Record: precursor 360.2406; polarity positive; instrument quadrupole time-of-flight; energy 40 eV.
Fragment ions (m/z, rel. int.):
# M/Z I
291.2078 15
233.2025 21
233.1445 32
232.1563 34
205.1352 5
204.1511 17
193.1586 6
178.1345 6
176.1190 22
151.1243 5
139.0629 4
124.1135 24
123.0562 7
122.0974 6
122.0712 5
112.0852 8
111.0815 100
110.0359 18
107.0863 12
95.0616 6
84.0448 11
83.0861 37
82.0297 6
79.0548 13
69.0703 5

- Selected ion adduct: [M+H]+
- Composition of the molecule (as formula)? C19H29N5O2
- Please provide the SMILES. CC(C)C1(C(=O)NCC2CC3(CCC3)CN2C(=O)c2cn(C)nn2)CC1
